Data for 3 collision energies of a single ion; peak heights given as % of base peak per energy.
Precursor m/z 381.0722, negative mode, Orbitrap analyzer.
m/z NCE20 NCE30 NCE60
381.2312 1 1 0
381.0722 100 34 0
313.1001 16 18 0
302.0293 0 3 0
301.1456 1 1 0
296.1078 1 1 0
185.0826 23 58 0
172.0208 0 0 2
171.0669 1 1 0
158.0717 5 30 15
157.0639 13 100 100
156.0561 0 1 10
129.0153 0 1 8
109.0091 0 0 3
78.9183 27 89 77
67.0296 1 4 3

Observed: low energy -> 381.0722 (C19H18BrN4-) base peak; high energy -> 157.0639 (C9H7N3-) base peak.
- How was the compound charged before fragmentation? [M-H]-
- What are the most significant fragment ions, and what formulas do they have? 185.0826 C10H9N4-, 158.0717 C9H8N3-, 157.0639 C9H7N3-, 78.9183 Br-
- Provide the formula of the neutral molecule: C19H19BrN4
- Propose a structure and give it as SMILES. c1c(Br)cccc1C1(CNC(c2cccnc2)c2ncc[nH]2)CC1
- Assigned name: {[1-(3-bromophenyl)cyclopropyl]methyl}[(1H-imidazol-2-yl)(pyridin-3-yl)methyl]amine
